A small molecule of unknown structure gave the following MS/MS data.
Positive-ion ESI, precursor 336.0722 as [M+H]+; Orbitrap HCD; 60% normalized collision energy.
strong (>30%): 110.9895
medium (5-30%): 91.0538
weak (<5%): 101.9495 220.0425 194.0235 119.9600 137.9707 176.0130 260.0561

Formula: C16H17NO3S2
Smiles: s1cccc1C(=O)Nc1sc2c(c1C(=O)OC)CCC(C)C2
